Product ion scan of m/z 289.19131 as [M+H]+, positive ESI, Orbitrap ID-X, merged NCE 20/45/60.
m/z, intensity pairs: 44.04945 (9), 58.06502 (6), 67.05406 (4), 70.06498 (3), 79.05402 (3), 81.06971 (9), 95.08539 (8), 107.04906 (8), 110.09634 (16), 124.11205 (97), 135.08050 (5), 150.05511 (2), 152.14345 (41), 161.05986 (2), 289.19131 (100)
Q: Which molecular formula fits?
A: C17H24N2O2
Q: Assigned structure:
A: NC(=O)c1ccc(OCCCN2CC3CCCC3C2)cc1
